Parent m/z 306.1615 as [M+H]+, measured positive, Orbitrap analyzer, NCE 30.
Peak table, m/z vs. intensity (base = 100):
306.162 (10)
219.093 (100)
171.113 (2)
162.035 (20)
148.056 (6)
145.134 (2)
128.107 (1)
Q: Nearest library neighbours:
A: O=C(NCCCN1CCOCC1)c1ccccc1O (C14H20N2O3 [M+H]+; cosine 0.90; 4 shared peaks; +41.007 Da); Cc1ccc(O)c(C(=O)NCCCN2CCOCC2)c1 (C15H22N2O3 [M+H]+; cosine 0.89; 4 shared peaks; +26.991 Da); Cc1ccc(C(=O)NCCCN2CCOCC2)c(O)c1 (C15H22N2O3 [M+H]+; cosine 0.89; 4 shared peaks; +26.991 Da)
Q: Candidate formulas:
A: C16H20FN3O2 (+0.9 ppm), C9H20FN9S (-1.4 ppm), C11H23F4N3S (-2.2 ppm), C13H24ClF4N (+2.9 ppm); 12 CHNOPSFCl formulas within 5 ppm
Q: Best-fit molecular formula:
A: C16H20FN3O2
Q: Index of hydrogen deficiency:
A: 8
Q: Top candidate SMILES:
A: O=C(NCCCN1CCOCC1)c1cc2cc(F)ccc2[nH]1
